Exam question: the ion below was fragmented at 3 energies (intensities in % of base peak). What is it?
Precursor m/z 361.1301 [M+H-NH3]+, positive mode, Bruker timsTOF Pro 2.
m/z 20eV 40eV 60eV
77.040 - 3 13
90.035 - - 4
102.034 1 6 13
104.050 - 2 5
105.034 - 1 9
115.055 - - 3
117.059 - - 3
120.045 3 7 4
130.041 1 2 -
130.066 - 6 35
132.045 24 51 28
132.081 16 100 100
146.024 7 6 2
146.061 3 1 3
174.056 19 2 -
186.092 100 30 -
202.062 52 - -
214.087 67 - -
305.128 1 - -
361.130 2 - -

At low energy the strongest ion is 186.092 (C12H12NO+), but at high energy 132.081 (C9H10N+) outgrows it.
Question: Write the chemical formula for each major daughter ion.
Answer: 214.087 C13H12NO2+; 202.062 C10H8N3O2+; 186.092 C12H12NO+; 174.056 C10H8NO2+; 132.081 C9H10N+; 132.045 C8H6NO+; 130.066 C9H8N+; 102.034 C7H4N+
Question: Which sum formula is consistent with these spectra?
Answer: C20H19N5O3
Question: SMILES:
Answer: NC(=O)C1Cc2ccccc2CN1C(=O)CCn1nnc2ccccc2c1=O
Question: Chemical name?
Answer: 2-[3-(4-oxo-3,4-dihydro-1,2,3-benzotriazin-3-yl)propanoyl]-1,2,3,4-tetrahydroisoquinoline-3-carboxamide
